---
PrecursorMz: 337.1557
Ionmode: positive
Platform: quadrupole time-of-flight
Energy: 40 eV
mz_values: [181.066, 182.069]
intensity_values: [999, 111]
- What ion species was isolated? [M+H]+
- Formula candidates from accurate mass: C13H20N8OS (+1.0 ppm), C20H20N2O3 (+3.1 ppm), C18H17FN6 (-4.3 ppm), C11H23F3N2O6 (-7.1 ppm), C15H18F2N6O (-7.7 ppm); 52 CHNOPSFCl formulas within 10 ppm
- Assigned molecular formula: C20H20N2O3
- Can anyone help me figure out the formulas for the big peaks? 181.066 C13H9O+
- Molecular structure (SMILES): CN1CCCC(NC(=O)C2c3ccccc3Oc3ccccc32)C1=O
- Which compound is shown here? N-(1-methyl-2-oxopiperidin-3-yl)-9H-xanthene-9-carboxamide
